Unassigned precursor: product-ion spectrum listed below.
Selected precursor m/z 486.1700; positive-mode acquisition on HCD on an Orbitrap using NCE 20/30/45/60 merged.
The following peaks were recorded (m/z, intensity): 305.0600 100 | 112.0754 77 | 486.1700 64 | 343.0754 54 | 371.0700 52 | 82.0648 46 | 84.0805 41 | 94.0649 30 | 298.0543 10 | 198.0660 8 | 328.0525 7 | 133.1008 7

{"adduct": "[M+H]+", "formula": "C24H25ClFN5O3", "smiles": "c1(Nc2ccc(F)c(Cl)c2)ncnc2cc(OC3CCOC3)c(NC(=O)C=CCN(C)C)cc12", "name": "Afatinib"}
